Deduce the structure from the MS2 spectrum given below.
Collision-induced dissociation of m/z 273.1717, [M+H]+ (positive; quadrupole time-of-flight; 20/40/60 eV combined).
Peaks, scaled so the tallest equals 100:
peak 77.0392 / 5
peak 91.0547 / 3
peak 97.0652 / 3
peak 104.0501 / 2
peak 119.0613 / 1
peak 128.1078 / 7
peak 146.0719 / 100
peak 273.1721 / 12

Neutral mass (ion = [M+H]+): 273.1717 - 1.0073 = 272.1644 Da.
11 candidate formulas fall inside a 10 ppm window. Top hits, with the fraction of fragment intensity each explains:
C12H21FN4O2 -1.6 ppm, 100%
C15H20N4O +2.6 ppm, 100%
C13H25N2O2P -3.5 ppm, 98%
C14H25ClN2O -4.1 ppm, 91%
Rather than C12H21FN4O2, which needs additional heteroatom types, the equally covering C15H20N4O is selected (+2.6 ppm, RDBE 8).
With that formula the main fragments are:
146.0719 C8H8N3+, loss of C7H13NO
128.1078 C7H14NO+, loss of C8H7N3
97.0652 C6H9O+, loss of C9H12N4
77.0392 C6H5+, loss of C9H16N4O; phenyl
Portions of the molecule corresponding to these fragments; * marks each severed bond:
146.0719 *c1nncn1-c1ccccc1
128.1078 *CNC1COC(C)C1C
97.0652 *C1COC(C)C1C
77.0392 *c1ccccc1
Final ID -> CC1OCC(NCc2nncn2-c2ccccc2)C1C | C15H20N4O
